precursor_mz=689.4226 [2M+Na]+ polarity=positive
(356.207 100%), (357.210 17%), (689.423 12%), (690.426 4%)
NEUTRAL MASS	333.2165
FORMULA	C17H27N5O2
FRAGMENTS	356.207 C17H27N5NaO2+
INSTRUMENT	Bruker timsTOF Pro 2
COLLISION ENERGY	20/40/60 eV combined
CCS	259.9
